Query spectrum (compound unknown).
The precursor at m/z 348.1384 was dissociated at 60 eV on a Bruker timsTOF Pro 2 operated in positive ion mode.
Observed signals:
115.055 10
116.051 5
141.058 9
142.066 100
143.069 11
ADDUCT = [M+H]+
FORMULA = C17H21N3O3S
NAME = N-methyl-1-[(quinolin-8-yl)methanesulfonyl]piperidine-2-carboxamide
SMILES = O=S(=O)(Cc1cccc2cccnc12)N1CCCCC1C(=O)NC
